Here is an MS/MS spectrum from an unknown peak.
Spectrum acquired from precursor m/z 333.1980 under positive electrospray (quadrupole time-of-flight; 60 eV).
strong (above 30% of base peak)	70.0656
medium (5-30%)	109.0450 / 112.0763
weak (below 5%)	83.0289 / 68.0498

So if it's [M+H]+, the molecule itself is 333.1980 - 1.0073 = 332.1907 Da.
Accurate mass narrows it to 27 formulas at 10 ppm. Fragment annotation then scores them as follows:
C12H25FN8S +0.1 ppm, 100%
C16H26F2N2O3 -1.3 ppm, 100%
C19H25FN2O2 +2.2 ppm, 100%
C14H26ClFN6 +4.7 ppm, 100%
C14H23F3N6 -8.7 ppm, 100%
C14H23F3N6 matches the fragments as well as C19H25FN2O2; still, the formula is C19H25FN2O2 (+2.2 ppm, RDBE 8).
So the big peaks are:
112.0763 C6H10NO+, loss of C13H16FNO
109.0450 C7H6F+, loss of C12H20N2O2; fluorobenzyl
70.0656 C4H8N+, loss of C15H18FNO2; pyrrolinium (proline/pyrrolidine immonium)
Pieces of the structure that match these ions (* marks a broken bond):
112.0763 *C1CCCN1C(C)=O
70.0656 *C1CCCN1*
This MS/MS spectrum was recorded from CC(=O)N1CCCC1C(=O)NCC1(c2ccc(F)cc2)CCCC1, which has the formula C19H25FN2O2.
